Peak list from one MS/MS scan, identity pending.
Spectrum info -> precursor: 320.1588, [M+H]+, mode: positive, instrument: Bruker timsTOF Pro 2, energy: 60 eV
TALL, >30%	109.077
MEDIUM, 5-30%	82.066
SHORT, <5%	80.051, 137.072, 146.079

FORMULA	C14H20F3N3O2
SMILES	Cc1c(CC(=O)N2CCCC(O)(C(F)(F)F)CC2)cnn1C
NAME	2-(1,5-dimethyl-1H-pyrazol-4-yl)-1-[4-hydroxy-4-(trifluoromethyl)azepan-1-yl]ethan-1-one
